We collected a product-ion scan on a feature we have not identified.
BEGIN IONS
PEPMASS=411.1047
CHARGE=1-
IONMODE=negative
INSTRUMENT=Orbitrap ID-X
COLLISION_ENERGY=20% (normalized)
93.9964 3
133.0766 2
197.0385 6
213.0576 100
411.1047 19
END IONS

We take [M-H]-, so the intact neutral weighs 411.1047 + 1.0073 = 412.1120 Da.
Mass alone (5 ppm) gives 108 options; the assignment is C19H17FN6O2S, error +0.5 ppm, RDBE 14.
With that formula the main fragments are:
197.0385 C8H9N2O2S-, loss of C11H7FN4
93.9964 CH4NO2S-, loss of C18H12FN5
Proposed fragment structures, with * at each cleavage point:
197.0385 *NCc1ccc(S(=O)(=O)NC)cc1
93.9964 *S(=O)(=O)NC
The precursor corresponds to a C19H17FN6O2S species with structure Fc1ccccc1-c1nnc2ccc(NCc3ccc(S(=O)(=O)NC)cc3)nn12.
